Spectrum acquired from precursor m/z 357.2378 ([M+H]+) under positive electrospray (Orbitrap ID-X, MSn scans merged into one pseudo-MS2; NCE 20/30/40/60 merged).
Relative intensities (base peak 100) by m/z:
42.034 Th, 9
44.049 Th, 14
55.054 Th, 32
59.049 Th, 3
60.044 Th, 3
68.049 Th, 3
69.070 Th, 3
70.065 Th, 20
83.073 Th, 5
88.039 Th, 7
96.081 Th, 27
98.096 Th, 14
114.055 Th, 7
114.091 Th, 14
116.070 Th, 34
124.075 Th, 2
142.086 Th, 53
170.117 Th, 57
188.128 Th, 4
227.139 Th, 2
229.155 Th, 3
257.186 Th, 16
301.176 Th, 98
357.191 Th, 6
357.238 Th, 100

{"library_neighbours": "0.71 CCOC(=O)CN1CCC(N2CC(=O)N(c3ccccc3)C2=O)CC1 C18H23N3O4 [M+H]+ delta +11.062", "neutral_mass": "356.2311", "formula": "C18H32N2O5", "neutral_losses": "C4H8 (butene) to 301.176, C5H8O2 (a Boc group, as isobutene + CO2) to 257.186", "smiles": "CCOC(=O)CN1CCC(OC2CC(NC(=O)OC(C)(C)C)C2)CC1"}
